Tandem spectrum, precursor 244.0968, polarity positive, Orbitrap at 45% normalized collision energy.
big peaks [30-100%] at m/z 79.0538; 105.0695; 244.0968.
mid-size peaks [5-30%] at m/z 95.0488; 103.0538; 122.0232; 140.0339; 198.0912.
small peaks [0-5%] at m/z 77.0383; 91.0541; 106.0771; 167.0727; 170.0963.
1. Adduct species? [M+H]+
2. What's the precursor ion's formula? C14H14NO3+
3. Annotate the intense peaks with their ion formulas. 198.0912 C13H12NO+, 105.0695 C8H9+, 103.0538 C8H7+
4. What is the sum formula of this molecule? C14H13NO3
5. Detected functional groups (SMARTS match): carboxylic acid, benzene ring, pyridine
6. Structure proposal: Cc1ccc(-n2cc(C(=O)O)ccc2=O)cc1C
